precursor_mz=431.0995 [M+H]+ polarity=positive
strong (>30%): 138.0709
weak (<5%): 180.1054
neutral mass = 430.0918
formula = C22H20ClFN2O2S
fragments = 138.0709 C8H9FN+
smiles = O=S(=O)(c1ccc(-c2ccc(Cl)cc2)cc1)N1CCN(c2ccccc2F)CC1
instrument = Orbitrap ID-X
collision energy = 60% (normalized)
